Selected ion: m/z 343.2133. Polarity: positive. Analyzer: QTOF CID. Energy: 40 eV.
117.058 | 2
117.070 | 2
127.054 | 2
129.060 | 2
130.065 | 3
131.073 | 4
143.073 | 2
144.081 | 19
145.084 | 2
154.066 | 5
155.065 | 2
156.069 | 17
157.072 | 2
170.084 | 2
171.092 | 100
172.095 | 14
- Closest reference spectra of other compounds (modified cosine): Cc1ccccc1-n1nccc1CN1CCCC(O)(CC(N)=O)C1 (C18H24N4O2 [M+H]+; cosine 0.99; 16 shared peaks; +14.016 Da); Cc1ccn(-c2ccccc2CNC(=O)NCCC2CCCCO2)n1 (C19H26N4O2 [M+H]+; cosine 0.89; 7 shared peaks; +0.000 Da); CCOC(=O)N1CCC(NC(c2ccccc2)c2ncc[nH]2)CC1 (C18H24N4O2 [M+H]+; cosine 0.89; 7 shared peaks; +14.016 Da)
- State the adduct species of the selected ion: [M+H]+
- What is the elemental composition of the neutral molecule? C19H26N4O2
- Key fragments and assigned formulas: 171.092 C11H11N2+; 156.069 C10H8N2+; 154.066 C11H8N+
- Does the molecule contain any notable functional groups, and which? amide; alcohol; tertiary amine; benzene ring; piperidine; pyrazole
- Predicted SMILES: CNC(=O)CC1(O)CCCN(Cc2ccnn2-c2ccccc2C)C1
